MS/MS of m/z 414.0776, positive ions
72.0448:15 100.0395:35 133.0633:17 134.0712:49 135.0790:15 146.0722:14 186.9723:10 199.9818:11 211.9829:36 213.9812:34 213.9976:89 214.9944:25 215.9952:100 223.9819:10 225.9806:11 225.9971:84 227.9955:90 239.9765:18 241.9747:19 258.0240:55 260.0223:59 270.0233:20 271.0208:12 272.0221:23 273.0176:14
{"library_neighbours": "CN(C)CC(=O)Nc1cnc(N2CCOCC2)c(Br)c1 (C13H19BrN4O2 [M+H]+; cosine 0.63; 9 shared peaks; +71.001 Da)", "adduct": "[M+H]+", "formula": "C15H20BrN5O4", "smiles": "CC(=O)NCC(=O)NCC(=O)Nc1cnc(N2CCOCC2)c(Br)c1", "instrument": "Bruker timsTOF Pro 2", "collision_energy": "60 eV", "ccs": "188.5"}
